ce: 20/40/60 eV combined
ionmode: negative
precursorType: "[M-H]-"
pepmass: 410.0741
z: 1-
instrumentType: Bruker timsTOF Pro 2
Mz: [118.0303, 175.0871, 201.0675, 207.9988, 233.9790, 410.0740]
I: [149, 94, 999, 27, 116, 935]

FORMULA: C21H18ClN3O2S
SMILES: O=C(Cc1csc(-c2ccccc2Cl)n1)Nc1cccc(C(=O)NC2CC2)c1
